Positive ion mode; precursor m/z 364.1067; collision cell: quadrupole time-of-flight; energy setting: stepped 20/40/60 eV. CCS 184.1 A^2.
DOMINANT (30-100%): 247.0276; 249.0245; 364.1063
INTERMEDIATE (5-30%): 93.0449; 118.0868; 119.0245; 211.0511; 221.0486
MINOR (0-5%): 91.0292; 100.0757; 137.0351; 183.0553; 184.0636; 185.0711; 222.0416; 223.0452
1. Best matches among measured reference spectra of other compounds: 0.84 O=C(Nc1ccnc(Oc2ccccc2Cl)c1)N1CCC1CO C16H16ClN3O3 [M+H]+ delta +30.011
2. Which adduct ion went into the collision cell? [M+H]+
3. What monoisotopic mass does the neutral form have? 363.0986
4. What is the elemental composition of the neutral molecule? C17H18ClN3O4
5. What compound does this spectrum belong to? (2S,4R)-N-[2-(2-chlorophenoxy)pyridin-4-yl]-4-hydroxy-2-(hydroxymethyl)pyrrolidine-1-carboxamide
6. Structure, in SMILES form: O=C(Nc1ccnc(Oc2ccccc2Cl)c1)N1CC(O)CC1CO
